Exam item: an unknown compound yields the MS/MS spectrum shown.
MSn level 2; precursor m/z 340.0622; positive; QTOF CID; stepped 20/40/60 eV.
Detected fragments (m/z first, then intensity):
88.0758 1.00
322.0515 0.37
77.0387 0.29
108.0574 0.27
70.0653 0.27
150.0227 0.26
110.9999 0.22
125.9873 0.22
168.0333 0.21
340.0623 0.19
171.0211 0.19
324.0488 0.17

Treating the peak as [M+H]+ leaves a neutral of 340.0622 - 1.0073 = 339.0549 Da.
Of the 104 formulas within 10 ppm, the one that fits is C12H18ClNO6S (+1.7 ppm, RDBE 4).
Explaining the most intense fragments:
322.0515 C12H17ClNO5S+, loss of water (H2O)
171.0211 C8H8ClO2+, loss of C4H11NO4S
168.0333 C4H10NO4S+, loss of C8H9ClO2
150.0227 C4H8NO3S+, loss of C8H11ClO3
110.9999 C6H4Cl+, loss of C6H15NO6S
88.0758 C4H10NO+, loss of C8H9ClO5S
77.0387 C6H5+, loss of C6H14ClNO6S; phenyl
70.0653 C4H8N+, loss of C8H11ClO6S
The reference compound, COc1cc(S(=O)(=O)N(CCO)CCO)c(OC)cc1Cl, has the formula C12H18ClNO6S.
